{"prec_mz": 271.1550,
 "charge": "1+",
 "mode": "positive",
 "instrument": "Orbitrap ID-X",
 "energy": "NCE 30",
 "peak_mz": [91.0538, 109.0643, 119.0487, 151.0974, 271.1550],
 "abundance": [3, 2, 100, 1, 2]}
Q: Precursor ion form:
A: [M+H]+
Q: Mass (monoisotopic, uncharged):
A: 270.1481
Q: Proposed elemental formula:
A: C15H18N4O
Q: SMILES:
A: Cc1nc(C2CCN(C(=O)c3ccccc3C)C2)n[nH]1
